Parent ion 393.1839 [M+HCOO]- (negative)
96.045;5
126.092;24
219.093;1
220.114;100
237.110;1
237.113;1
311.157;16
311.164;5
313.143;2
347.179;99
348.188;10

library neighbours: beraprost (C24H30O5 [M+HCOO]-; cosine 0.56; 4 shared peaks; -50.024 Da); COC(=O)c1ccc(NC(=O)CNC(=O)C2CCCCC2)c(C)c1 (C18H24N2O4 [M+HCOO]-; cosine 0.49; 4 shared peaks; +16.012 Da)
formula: C19H25FN2O3
smiles: NC(=O)C1(O)CCN(C(=O)C2(c3ccc(F)cc3)CCCCC2)CC1
name: 1-[1-(4-fluorophenyl)cyclohexanecarbonyl]-4-hydroxypiperidine-4-carboxamide
instrument: Bruker timsTOF Pro 2
collision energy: 40 eV
ccs: 194.3
